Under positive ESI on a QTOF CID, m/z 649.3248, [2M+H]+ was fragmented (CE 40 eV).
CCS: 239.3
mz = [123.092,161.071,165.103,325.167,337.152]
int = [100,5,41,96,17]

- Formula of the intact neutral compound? C18H20N4O2
- Best-matching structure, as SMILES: Cc1n[nH]c(C)c1C(C)Cc1nc(-c2ccc3c(c2)CCO3)no1
